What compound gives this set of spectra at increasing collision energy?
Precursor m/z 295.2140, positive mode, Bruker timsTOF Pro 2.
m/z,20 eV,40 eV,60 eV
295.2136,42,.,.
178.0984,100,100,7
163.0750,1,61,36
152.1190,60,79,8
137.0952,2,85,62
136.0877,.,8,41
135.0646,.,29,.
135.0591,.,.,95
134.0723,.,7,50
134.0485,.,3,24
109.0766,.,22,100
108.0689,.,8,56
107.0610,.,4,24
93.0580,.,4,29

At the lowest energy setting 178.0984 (C9H12N3O+) is the base peak; at the highest, 109.0766 (C6H9N2+) is.
- How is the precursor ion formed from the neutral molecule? [M+H]+
- Interpreted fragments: 178.0984 C9H12N3O+, 152.1190 C8H14N3+, 136.0877 C7H10N3+, 134.0723 C7H8N3+, 134.0485 C7H6N2O+, 109.0766 C6H9N2+, 108.0689 C6H8N2+, 107.0610 C6H7N2+
- Predicted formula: C15H26N4O2
- Give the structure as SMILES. Cc1ccc(NC(=O)NC(CO)C(C)(C)C)c(N(C)C)n1
